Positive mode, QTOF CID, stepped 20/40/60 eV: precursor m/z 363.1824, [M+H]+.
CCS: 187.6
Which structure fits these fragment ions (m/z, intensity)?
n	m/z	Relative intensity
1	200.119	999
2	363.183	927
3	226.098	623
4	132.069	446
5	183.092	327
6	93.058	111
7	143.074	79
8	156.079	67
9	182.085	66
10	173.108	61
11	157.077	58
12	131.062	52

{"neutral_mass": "362.1743", "precursor_ion": "C21H23N4O2+", "fragments": "226.098 C13H12N3O+, 200.119 C12H14N3+, 183.092 C12H11N2+, 132.069 C8H8N2+, 93.058 C6H7N+", "formula": "C21H22N4O2", "rdbe": "13", "groups": "methoxy, urea, benzene ring, pyrazole", "smiles": "COc1ccccc1CNC(=O)Nc1c2c(nn1-c1ccccc1)CCC2"}
